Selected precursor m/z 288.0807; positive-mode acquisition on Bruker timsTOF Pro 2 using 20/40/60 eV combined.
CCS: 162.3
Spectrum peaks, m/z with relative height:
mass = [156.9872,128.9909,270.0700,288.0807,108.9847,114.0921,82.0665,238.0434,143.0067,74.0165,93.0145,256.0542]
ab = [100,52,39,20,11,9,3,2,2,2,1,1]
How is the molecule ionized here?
[M+H]+
What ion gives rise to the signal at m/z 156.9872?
C7H3ClFO+
Determine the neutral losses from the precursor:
H2O (water) to 270.0700
Predicted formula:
C13H15ClFNO3
Best-matching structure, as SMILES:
COC1CC(CO)N(C(=O)c2ccc(Cl)c(F)c2)C1
